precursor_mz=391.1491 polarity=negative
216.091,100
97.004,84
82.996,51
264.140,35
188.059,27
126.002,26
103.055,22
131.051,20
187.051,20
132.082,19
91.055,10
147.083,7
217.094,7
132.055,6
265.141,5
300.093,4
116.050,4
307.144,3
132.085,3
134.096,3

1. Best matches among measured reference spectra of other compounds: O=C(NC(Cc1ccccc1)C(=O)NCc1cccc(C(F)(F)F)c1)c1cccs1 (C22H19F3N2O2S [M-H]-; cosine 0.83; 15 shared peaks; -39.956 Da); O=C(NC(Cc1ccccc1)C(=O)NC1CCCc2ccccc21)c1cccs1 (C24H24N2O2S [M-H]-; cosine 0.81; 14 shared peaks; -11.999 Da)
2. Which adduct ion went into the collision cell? [M-H]-
3. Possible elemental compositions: C15H26ClFN6OS (+0.6 ppm), C23H24N2O2S (+1.3 ppm), C16H27ClFN4O2P (+5.0 ppm), C20H25ClF4O (+8.6 ppm); 134 CHNOPSFCl formulas within 10 ppm
4. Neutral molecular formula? C23H24N2O2S
5. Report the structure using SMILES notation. Cc1cccc(C(C)NC(=O)C(Cc2ccccc2)NC(=O)c2cccs2)c1
6. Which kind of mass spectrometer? Bruker timsTOF Pro 2
7. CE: 40 eV
8. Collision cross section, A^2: 198.8
